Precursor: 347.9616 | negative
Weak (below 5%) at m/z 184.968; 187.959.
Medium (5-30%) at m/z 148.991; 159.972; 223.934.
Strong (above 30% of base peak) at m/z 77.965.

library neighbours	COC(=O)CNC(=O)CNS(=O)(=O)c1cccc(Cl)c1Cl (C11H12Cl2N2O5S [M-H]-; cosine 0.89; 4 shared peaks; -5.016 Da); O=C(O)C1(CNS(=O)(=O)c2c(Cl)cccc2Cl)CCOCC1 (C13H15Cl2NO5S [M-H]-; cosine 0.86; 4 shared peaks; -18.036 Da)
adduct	[M-H]-
formula	C11H9Cl2N3O4S
precursor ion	C11H8Cl2N3O4S-
groups	carboxylic acid, sulfonamide, benzene ring, pyrazole, aryl chloride
smiles	Cn1nc(NS(=O)(=O)c2cccc(Cl)c2Cl)cc1C(=O)O
name	3-(2,3-dichlorobenzenesulfonamido)-1-methyl-1H-pyrazole-5-carboxylic acid
instrument	Bruker timsTOF Pro 2
collision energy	60 eV
ccs	182.1
